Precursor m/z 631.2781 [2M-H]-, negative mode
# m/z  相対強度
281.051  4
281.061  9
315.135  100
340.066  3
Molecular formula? C17H20N2O4
Product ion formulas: 315.135 C17H19N2O4-
Instrument: Bruker timsTOF Pro 2
Which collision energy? 20 eV
Collision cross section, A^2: 240.0
